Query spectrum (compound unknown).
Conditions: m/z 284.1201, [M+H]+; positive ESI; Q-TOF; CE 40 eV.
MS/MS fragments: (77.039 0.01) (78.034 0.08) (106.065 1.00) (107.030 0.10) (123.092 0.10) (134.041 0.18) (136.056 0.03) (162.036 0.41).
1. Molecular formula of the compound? C16H14FN3O
2. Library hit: 4-fluoro-N-[1-(pyridin-2-yl)ethyl]-1H-indole-2-carboxamide
3. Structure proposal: CC(NC(=O)c1cc2c(F)cccc2[nH]1)c1ccccn1
